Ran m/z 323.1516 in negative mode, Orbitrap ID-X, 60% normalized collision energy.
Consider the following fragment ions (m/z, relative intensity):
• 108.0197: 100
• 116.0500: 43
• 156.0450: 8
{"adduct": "[M-H]-", "formula": "C18H20N4O2", "fragments": "156.0450 C10H6NO-; 116.0500 C8H6N-; 108.0197 C4H2N3O-", "smiles": "O=C(Cn1ccc2ccccc21)Nc1cnn(C2CCOCC2)c1"}
